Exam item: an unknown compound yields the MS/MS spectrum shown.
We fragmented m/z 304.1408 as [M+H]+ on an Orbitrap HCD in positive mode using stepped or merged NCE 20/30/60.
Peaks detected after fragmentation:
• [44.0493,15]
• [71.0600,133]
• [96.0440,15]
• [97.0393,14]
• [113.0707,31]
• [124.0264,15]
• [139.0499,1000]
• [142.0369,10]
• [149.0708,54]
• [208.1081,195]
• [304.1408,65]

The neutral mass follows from [M+H]+ as 304.1408 - 1.0073 = 303.1335 Da.
15 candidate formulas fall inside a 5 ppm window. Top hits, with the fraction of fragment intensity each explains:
C14H17N5O3 +1.3 ppm, 100%
C11H18FN5O4 -2.5 ppm, 100%
C9H18ClN9O +4.1 ppm, 100%
Tied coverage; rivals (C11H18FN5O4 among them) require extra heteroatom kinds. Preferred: C14H17N5O3, +1.3 ppm, RDBE 9.
Subformula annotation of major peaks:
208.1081 C10H14N3O2+, loss of C4H4N2O
149.0708 C8H9N2O+, loss of C6H9N3O2
139.0499 C6H7N2O2+, loss of C8H11N3O
113.0707 C5H9N2O+, loss of C9H9N3O2
71.0600 C3H7N2+, loss of C11H11N3O3
Candidate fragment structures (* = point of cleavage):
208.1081 *C1CCN(C(=O)c2cn(C)nc2OC)C1
149.0708 *CCC(C*)Oc1cccnn1
139.0499 *C(=O)c1cn(C)nc1OC
113.0707 *c1cn(C)nc1OC
ID: COc1nn(C)cc1C(=O)N1CCC(Oc2cccnn2)C1  FORMULA: C14H17N5O3
